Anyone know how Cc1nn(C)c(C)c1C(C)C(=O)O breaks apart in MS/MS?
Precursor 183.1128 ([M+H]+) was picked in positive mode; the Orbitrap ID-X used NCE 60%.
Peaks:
x <- c(42.034, 56.049, 68.049, 80.049, 81.044, 81.057, 82.065, 96.081, 109.076, 122.084, 123.092, 137.107)
rel <- c(157, 331, 141, 121, 107, 220, 668, 98, 374, 127, 110, 999)
ann <- c(NA, NA, NA, "C5H6N+", NA, NA, NA, NA, "C6H9N2+", "C7H10N2+", "C7H11N2+", "C8H13N2+")
